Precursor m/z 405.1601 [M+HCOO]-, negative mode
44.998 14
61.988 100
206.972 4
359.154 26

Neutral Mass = 360.1620
Candidate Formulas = C18H24N4O2S (-0.3 ppm), C17H26ClFN2O3 (+0.8 ppm), C18H21F5N2 (-1.6 ppm); 36 CHNOPSFCl formulas within 5 ppm
Formula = C18H24N4O2S
Fragments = 359.154 C18H23N4O2S-
Instrument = Orbitrap ID-X
Collision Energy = 20% (normalized)
